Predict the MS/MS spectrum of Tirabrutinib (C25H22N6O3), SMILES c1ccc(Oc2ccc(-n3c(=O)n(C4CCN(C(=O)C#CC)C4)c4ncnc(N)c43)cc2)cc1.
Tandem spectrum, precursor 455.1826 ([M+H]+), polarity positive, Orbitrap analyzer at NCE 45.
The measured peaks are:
strong (>30%): 320.1141 136.0756 70.0651 67.0178
medium (5-30%): 227.0805 150.0410 69.0334
weak (<5%): 415.1513 389.1716 372.1451 226.0725 96.0444
